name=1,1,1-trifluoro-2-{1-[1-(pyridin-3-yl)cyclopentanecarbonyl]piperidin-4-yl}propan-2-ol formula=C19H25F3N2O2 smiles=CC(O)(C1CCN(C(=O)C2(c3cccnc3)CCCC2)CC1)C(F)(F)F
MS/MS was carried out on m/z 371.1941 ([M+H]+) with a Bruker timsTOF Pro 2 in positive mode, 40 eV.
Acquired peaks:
intense [above 30% of base peak]:
146.097 147.104 148.112
moderate [5-30%]:
118.066 119.073 371.195
faint [below 5%]:
92.050 106.066 132.082 198.111 316.152
